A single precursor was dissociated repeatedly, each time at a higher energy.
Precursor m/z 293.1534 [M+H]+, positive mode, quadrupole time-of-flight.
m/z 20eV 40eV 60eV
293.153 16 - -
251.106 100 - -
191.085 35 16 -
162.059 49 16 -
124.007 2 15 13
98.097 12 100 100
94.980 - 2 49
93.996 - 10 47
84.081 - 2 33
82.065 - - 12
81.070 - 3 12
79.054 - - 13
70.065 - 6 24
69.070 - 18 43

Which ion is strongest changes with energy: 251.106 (C9H19N2O4S+) at the low end, 98.097 (C6H12N+) at the high end.
{"formula": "C12H24N2O4S", "smiles": "COC(=O)CN(C(C)C)S(=O)(=O)N1CCCC(C)C1"}
